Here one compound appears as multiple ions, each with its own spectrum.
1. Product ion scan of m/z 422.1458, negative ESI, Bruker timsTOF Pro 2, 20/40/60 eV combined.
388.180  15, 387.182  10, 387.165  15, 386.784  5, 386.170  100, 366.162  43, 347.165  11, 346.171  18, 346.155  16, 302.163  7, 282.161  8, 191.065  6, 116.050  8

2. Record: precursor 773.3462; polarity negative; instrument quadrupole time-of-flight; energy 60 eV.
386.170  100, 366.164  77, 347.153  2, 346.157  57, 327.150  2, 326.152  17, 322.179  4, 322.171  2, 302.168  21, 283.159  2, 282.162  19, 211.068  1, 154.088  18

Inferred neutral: 387.1764 from 422.1458 as [M+Cl]-; 387.1767 from 773.3462 as [2M-H]-
{"formula": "C18H24F3N3O3", "fragments": "from the [2M-H]- precursor, 386.170 C18H23F3N3O3-, 366.164 C18H22F2N3O3-, 346.157 C18H21FN3O3-, 154.088 C8H12NO2-", "smiles": "Cc1nn(CC(F)(F)F)c(C)c1C(C)C(=O)N1CCCC2(CC2C(=O)O)C1", "name": "5-{2-[3,5-dimethyl-1-(2,2,2-trifluoroethyl)-1H-pyrazol-4-yl]propanoyl}-5-azaspiro[2.5]octane-1-carboxylic acid"}
